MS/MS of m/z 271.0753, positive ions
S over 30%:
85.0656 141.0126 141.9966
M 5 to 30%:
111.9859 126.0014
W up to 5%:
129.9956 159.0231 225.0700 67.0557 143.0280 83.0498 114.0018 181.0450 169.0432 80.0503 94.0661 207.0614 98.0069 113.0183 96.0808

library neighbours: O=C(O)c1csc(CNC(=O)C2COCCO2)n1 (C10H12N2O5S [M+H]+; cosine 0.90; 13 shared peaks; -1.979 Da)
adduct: [M+H]+
neutral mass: 270.0674
formula: C11H14N2O4S
fragments: 225.0700 C10H13N2O2S+; 159.0231 C5H7N2O2S+; 141.9966 C5H4NO2S+; 141.0126 C5H5N2OS+; 129.9956 C4H4NO2S+; 126.0014 C5H4NOS+; 111.9859 C4H2NOS+; 85.0656 C5H9O+
smiles: O=C(O)c1csc(CNC(=O)C2CCCCO2)n1
instrument: Bruker timsTOF Pro 2
collision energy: 40 eV
ccs: 160.6
